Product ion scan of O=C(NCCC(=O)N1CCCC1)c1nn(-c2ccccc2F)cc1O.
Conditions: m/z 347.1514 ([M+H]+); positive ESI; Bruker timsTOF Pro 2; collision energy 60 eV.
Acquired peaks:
205.041:999[C10H6FN2O2+] 122.041:361 126.092:88[C7H12NO+] 95.030:75[C6H4F+] 150.036:40 98.060:37[C5H8NO+] 102.034:28 72.081:23[C4H10N+]
Collision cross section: 186.4
